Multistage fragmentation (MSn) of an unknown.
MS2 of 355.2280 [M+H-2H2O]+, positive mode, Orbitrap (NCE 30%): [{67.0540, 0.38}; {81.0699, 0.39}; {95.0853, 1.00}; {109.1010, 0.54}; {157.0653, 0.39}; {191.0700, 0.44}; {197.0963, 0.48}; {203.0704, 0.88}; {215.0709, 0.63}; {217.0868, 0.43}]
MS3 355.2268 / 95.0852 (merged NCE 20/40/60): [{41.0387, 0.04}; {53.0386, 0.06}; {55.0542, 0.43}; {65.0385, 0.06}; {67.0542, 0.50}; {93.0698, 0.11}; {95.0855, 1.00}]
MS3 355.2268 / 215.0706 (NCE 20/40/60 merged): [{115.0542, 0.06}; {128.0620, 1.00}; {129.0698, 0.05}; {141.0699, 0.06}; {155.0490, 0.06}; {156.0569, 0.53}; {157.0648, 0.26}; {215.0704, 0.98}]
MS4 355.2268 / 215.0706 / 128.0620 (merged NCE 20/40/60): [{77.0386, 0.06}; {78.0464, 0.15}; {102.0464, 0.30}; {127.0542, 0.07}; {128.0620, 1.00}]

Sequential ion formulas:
C23H31O3+, minus C16H20O3 gives C7H11+
C23H31O3+, minus C10H20 gives C13H11O3+, minus C3H3O3 gives C10H8+
Identify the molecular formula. C23H34O5. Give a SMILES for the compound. CCCCCC(O)CCC1C(O)CC2Cc3c(cccc3OCC(=O)O)CC21. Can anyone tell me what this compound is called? Treprostinil.
